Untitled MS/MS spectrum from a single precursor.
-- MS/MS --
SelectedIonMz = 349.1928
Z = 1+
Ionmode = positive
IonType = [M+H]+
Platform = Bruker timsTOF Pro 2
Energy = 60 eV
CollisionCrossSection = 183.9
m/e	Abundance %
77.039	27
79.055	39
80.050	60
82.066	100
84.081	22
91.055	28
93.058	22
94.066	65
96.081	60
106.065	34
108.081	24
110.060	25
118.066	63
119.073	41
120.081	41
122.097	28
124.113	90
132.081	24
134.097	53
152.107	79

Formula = C19H25FN2O3
Smiles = CCOC(=O)c1ccc(F)c(C)c1NC(=O)C1CCN(C2CC2)CC1
